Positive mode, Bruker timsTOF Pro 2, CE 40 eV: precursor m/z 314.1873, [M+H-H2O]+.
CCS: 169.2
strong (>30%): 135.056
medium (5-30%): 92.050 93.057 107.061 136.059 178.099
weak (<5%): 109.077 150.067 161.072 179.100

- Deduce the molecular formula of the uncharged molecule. C18H25N3O3
- Which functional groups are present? amide; phenol; pyridine
- SMILES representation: O=C(C)N(C1CCC1)C1CCCN(C(=O)c2cncc(O)c2)CC1
